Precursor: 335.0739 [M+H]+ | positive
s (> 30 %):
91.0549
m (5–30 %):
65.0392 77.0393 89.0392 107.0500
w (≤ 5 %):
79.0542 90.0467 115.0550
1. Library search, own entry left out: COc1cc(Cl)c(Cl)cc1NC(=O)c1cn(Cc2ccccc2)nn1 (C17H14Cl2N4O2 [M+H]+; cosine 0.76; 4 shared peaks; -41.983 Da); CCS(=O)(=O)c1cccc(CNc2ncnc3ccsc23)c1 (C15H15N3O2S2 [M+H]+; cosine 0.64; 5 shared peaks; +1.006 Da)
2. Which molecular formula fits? C12H18N2O5S2
3. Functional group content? amide, sulfone, sulfonamide, benzene ring
4. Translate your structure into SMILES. CC(C(N)=O)S(=O)(=O)Cc1cccc(S(=O)(=O)N(C)C)c1
5. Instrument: Bruker timsTOF Pro 2
6. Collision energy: 60 eV
7. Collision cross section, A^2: 164.4
